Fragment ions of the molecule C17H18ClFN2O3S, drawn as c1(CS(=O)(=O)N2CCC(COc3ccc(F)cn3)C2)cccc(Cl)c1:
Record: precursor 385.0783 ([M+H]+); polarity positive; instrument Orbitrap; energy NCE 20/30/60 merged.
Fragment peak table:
# minor (up to 5%)
207.0810 / 243.0598
# moderate (5 to 30%)
82.0649 / 84.0806 / 112.0214 / 130.0320 / 206.0732 / 208.0889 / 272.0509 / 321.1166 / 385.0782
# major (over 30%)
125.0149
